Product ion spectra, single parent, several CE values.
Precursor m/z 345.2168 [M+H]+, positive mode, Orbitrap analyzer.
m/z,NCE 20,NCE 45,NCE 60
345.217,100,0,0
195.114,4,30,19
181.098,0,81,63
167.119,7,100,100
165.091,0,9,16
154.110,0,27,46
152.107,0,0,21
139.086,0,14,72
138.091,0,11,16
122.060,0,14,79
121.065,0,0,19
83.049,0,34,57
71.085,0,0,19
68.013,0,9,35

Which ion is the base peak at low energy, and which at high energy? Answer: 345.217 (C20H29N2O3+) and 167.119 (C9H15N2O+), respectively.
Chemical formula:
C20H28N2O3
Output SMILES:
Cc1ccc(C(C)C)c(OCC(=O)NN=C2CC(=O)CC(C)(C)C2)c1
